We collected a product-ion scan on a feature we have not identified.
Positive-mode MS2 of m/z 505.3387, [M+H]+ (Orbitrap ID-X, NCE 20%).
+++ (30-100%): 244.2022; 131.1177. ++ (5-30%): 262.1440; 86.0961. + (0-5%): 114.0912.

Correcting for [M+H]+, the parent compound comes out at 505.3387 - 1.0073 = 504.3314 Da.
45 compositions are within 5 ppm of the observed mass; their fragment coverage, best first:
C18H46FN8O5P +0.3 ppm, 100%
C27H44N4O5 +0.5 ppm, 100%
C25H46F2N4O2S +0.9 ppm, 100%
C20H44N10O3S -0.9 ppm, 97%
Result: C27H44N4O5 (+0.5 ppm, RDBE 8). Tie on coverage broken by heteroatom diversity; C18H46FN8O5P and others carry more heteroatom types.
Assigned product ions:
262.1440 C15H20NO3+, loss of C12H25N3O2
244.2022 C12H26N3O2+, loss of C15H19NO3
131.1177 C6H15N2O+, loss of C21H30N2O4
114.0912 C6H12NO+, loss of C21H33N3O4
86.0961 C5H12N+, loss of C22H33N3O5; leucine/isoleucine immonium
The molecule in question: dihexa (C27H44N4O5), SMILES CCCCCC(=O)NC(Cc1ccc(O)cc1)C(=O)NC(C(=O)NCCCCCC(N)=O)C(C)CC.
